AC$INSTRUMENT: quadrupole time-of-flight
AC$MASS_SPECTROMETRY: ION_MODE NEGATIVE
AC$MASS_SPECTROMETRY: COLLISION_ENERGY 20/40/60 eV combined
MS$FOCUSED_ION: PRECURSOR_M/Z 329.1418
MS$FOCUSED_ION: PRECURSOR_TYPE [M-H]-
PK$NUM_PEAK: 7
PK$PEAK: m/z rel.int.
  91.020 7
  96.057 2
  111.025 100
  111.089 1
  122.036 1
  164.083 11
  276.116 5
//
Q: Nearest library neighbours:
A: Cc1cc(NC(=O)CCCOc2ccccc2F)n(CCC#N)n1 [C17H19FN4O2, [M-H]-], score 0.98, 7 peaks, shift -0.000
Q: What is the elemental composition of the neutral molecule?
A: C17H19FN4O2
Q: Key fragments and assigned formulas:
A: 276.116 C14H15FN3O2-, 164.083 C8H10N3O-, 111.025 C6H4FO-
Q: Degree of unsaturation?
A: 10
Q: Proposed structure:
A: Cc1cc(NC(=O)CCCOc2cccc(F)c2)n(CCC#N)n1
